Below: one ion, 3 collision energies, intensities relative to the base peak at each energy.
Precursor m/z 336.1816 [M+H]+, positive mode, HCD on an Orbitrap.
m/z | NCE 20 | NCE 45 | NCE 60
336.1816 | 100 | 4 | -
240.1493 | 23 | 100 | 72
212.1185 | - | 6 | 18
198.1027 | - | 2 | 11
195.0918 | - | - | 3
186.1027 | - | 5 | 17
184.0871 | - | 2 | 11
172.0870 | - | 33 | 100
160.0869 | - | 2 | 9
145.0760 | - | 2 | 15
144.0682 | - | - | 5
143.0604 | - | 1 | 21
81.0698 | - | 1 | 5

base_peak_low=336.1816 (C19H22N5O+); base_peak_high=172.0870 (C10H10N3+)
Question: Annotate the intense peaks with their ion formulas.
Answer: 240.1493 C15H18N3+; 212.1185 C13H14N3+; 198.1027 C12H12N3+; 186.1027 C11H12N3+; 184.0871 C11H10N3+; 172.0870 C10H10N3+; 145.0760 C9H9N2+; 143.0604 C9H7N2+
Question: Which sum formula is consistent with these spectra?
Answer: C19H21N5O
Question: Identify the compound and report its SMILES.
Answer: Cc1nnc(N2CCC(COc3cnccn3)CC2)c2ccccc12
